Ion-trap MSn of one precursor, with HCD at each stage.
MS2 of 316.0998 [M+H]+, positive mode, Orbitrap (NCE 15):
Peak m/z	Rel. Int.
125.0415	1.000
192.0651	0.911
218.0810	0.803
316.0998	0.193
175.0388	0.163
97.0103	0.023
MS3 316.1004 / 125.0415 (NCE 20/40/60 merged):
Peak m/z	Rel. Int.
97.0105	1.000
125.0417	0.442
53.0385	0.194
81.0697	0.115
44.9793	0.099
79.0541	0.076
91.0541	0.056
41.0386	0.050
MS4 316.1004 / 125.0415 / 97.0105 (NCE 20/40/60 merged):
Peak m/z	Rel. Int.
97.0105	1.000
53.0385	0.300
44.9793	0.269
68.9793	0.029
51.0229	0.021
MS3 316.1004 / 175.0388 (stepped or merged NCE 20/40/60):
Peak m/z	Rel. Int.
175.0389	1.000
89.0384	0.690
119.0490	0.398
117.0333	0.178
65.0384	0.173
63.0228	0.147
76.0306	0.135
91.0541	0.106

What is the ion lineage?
C17H18NO3S+, minus C10H9NO3 gives C7H9S+, minus C2H4 gives C5H5S+
C17H18NO3S+, minus C7H11NS gives C10H7O3+
Top-ranked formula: C17H17NO3S. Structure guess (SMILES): COc1cccc2cc(C(=O)NC(C)Cc3cccs3)oc12.
